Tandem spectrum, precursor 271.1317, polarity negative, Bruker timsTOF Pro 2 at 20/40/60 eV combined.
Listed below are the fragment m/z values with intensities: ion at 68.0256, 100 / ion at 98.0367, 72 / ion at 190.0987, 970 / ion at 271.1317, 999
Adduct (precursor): [M-H]-
Neutral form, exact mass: 272.1386
Formula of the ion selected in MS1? C13H15N6O-
Which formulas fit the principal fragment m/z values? 190.0987 C10H12N3O-; 68.0256 C2H2N3-
Looking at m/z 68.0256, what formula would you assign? C2H2N3-
How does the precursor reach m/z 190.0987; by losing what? C3H3N3
State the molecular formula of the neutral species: C13H16N6O
Output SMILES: O=C(NCc1c[nH]nn1)c1cccnc1N1CCCC1
